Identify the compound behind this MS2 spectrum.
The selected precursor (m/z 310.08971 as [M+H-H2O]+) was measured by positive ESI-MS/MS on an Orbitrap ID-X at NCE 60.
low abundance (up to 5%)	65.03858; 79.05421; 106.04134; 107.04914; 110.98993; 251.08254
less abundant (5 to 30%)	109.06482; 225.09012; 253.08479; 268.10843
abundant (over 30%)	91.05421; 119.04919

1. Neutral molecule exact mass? 327.0929
2. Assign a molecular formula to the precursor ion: C18H16NO2S+
3. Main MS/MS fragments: 119.04919 C8H7O+; 107.04914 C7H7O+; 91.05421 C7H7+
4. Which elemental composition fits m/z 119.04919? C8H7O+
5. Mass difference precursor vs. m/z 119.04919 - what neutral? C10H9NOS
6. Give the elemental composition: C18H17NO3S
7. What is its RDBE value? 11
8. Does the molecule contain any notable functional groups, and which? amide, alcohol, benzene ring, furan, thiophene
9. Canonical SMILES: c1(-c2ccc(C(O)CNC(=O)c3ccccc3C)o2)ccsc1
